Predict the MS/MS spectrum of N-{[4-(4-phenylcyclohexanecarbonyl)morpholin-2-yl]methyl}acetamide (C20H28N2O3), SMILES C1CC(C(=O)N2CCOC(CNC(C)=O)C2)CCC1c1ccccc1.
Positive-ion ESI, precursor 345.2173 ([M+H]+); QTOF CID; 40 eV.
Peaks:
strong (>30%): 91.0543 [C7H7+] 100.0758 [C5H10NO+]
medium (5-30%): 159.1142 [C7H15N2O2+] 81.0699 [C6H9+] 117.0702 [C9H9+] 117.1024 [C5H13N2O+]
weak (<5%): 141.1022 [C7H13N2O+]
